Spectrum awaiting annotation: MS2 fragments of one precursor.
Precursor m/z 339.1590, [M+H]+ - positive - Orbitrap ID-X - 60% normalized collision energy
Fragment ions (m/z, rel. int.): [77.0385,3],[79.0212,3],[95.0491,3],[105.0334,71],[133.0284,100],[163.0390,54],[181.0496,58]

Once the [M+H]+ adduct is accounted for, M = 339.1590 - 1.0073 = 338.1517 Da.
A 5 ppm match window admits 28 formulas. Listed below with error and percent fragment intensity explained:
C21H22O4 -0.3 ppm, 99%
C15H23N4O3P +2.8 ppm, 79%
C18H23FO5 -3.6 ppm, 99%
Coverage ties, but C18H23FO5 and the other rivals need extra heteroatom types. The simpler C21H22O4 is right (-0.3 ppm; RDBE 11).
With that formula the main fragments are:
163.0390 C9H7O3+, loss of C12H16O
133.0284 C8H5O2+, loss of C13H18O2
105.0334 C7H5O+, loss of C14H18O3; benzoyl
95.0491 C6H7O+, loss of C15H16O3
Suggested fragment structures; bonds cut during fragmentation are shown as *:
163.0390 *Cc1c(OC)ccc(C(*)=O)c1O
133.0284 *Cc1c(OC)ccc(*)c1O
95.0491 *c1ccc(O)cc1
Taken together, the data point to 4-Hydroxyderricin (C21H22O4; COc1ccc(C(=O)C=Cc2ccc(O)cc2)c(O)c1CC=C(C)C).
How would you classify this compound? Phenylpropanoids and polyketides > Linear 1,3-diarylpropanoids
Typical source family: Apiaceae
